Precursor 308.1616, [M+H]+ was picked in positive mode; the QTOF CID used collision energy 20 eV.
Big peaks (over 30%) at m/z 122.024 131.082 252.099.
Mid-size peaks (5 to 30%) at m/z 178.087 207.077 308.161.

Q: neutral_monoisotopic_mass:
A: 307.1532
Q: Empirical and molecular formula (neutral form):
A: C15H21N3O4
Q: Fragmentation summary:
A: 252.099 C11H14N3O4+, 131.082 C5H11N2O2+, 122.024 C6H4NO2+
Q: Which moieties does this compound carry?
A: amide; pyridine; morpholine
Q: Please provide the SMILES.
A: CC(C)COc1ccc(C(=O)N2CCOC(C(N)=O)C2)cn1
